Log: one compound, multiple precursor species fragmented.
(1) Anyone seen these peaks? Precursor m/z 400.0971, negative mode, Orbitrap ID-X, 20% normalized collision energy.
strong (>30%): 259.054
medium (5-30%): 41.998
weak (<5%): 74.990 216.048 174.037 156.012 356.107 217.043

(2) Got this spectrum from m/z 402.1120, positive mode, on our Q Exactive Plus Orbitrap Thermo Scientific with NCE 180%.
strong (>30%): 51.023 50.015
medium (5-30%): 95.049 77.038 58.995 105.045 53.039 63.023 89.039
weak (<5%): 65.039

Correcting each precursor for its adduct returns 401.1044 from 400.0971 as [M-H]-; 401.1047 from 402.1120 as [M+H]+.
- Neutral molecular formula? C19H19N3O5S
- Annotate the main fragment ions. from the [M-H]- precursor, 259.054 C13H11N2O2S-, 41.998 CNO-
- What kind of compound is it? Carboxylic acids and derivatives / Amino acids, peptides, and analogues
- SMILES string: Cc1onc(-c2ccccc2)c1C(=O)NC1C(=O)N2C1SC(C)(C)C2C(=O)O
- Putative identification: oxacillin
